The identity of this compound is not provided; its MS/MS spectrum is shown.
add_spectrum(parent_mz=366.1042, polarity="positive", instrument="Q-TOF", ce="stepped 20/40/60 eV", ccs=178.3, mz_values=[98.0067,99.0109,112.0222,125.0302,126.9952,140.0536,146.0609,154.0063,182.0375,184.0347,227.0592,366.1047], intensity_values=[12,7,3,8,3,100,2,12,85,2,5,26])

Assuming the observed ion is [M+H]+, M is 366.1042 - 1.0073 = 365.0969 Da.
118 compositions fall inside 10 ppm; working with C17H20ClN3O2S (+1.2 ppm; RDBE 9).
Explaining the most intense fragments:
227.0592 C10H12ClN2O2+, loss of C7H9NS
182.0375 C9H9ClNO+, loss of C8H12N2OS
140.0536 C7H10NS+, loss of C10H11ClN2O2
125.0302 C6H7NS+, loss of C11H14ClN2O2
99.0109 C7HN+, loss of C10H20ClN2O2S
Possible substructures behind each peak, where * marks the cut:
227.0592 *NC(=O)CN1CCOc2ccc(Cl)cc21
182.0375 *CN1CCOc2ccc(Cl)cc21
140.0536 *C(C)(CC)c1nccs1
The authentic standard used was 2-(6-chloro-3,4-dihydro-2H-1,4-benzoxazin-4-yl)-N-[2-(1,3-thiazol-2-yl)butan-2-yl]acetamide, C17H20ClN3O2S, SMILES CCC(C)(NC(=O)CN1CCOc2ccc(Cl)cc21)c1nccs1.
